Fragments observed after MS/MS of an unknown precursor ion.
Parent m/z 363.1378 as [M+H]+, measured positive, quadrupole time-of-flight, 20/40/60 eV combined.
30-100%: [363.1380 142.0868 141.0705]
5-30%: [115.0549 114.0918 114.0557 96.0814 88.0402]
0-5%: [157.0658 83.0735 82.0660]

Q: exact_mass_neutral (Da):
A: 362.1300
Q: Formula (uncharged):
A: C18H22N2O4S
Q: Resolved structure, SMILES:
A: Cc1ccc2ccccc2c1S(=O)(=O)NC1CCN(CC(=O)O)CC1
